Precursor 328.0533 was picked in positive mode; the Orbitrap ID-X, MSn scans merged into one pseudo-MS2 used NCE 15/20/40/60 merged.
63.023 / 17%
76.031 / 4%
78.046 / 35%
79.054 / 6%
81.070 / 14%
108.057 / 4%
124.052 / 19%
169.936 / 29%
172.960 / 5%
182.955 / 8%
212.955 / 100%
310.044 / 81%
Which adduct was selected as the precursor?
[M+H]+
What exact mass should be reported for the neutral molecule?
327.0470
Q: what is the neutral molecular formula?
C14H18BrNO3
Annotation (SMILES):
C1CCCC1(O)CNC(=O)c1cc(OC)ccc1Br
